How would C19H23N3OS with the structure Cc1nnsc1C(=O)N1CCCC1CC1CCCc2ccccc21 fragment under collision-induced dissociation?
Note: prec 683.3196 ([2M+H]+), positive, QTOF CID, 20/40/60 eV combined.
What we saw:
342.1630|100%,
98.0605|22%,
242.1537|15%,
131.0860|12%,
267.0010|4%
